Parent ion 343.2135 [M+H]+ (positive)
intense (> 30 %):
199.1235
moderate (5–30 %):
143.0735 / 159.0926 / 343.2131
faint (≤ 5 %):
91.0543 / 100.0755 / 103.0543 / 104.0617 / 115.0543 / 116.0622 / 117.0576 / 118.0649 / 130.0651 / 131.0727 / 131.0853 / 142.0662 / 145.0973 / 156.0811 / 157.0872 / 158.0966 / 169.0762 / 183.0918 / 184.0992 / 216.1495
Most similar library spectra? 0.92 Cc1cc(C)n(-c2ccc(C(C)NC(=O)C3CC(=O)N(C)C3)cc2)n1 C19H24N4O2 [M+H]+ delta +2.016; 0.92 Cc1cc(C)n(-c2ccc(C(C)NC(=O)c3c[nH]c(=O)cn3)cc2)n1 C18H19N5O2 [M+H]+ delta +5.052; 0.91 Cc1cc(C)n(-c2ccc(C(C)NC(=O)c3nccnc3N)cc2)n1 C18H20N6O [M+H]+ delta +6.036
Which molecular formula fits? C19H26N4O2
Compound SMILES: COC1CNC(C(=O)NC(C)c2ccc(-n3nc(C)cc3C)cc2)C1
Instrument: Bruker timsTOF Pro 2
Which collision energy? stepped 20/40/60 eV
CCS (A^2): 190.1
